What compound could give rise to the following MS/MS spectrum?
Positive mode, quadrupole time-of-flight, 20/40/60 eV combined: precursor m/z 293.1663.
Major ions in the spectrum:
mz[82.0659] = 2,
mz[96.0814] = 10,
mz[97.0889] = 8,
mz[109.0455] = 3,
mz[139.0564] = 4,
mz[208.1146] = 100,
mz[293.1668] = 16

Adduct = [M+H]+
Formula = C16H21FN2O2
Smiles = C(=O)(NC1CC1)C1CCCN1CCOc1cccc(F)c1
